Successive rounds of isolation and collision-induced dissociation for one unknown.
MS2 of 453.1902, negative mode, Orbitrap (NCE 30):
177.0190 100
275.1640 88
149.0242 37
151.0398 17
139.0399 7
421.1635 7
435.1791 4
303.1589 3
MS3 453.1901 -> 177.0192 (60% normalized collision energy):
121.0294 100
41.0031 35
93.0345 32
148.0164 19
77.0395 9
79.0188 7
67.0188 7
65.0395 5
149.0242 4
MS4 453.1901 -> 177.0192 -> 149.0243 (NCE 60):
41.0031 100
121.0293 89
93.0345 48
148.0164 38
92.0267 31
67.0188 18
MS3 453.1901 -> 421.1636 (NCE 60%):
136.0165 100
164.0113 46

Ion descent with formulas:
C26H29O7- -(C17H24O3)-> C9H5O4- -(CO)-> C8H5O3-
C26H29O7- -(CH4O)-> C25H25O6-
Ionized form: [M-H]-. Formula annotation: C26H30O7. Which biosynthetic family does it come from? Shikimates and Phenylpropanoids > Flavonoids > Dihydroflavonols. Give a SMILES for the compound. C=C(C)C(CC=C(C)C)Cc1c(O)cc(OC)c2c1OC(c1ccc(O)cc1O)C(O)C2=O. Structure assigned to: Kushenol I.
